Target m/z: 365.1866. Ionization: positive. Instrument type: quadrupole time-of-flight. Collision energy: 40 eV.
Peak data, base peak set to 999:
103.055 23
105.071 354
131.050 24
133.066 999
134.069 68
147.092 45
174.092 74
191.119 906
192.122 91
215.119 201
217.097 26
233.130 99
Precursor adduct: [M+H]+. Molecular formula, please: C22H24N2O3. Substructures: amide; lactam; benzene ring. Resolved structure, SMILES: N1(c2cccc(NC(=O)CC3CCOc4ccccc43)c2)CCCCC1=O.
